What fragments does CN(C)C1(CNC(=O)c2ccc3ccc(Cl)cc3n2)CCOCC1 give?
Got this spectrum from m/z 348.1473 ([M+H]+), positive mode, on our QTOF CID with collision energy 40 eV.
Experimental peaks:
- TALL (> 30 %): 162.0111
- MEDIUM (5–30 %): 97.0652 180.0221 190.0062 207.0324 255.0691 273.0790 285.0793
- SHORT (≤ 5 %): 189.0220 218.0245 303.0898
CCS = 185.5
